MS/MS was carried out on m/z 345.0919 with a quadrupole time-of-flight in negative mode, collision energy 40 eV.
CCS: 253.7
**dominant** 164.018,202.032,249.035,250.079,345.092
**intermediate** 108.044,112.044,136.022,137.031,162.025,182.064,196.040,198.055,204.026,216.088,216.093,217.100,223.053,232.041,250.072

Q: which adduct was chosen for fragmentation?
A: [M-H]-
Q: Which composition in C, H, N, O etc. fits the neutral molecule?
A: C17H18N2O4S
Q: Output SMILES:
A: O=C(Nc1sc2c(c1C(=O)N1CCC(O)C1)CCC2)c1ccco1
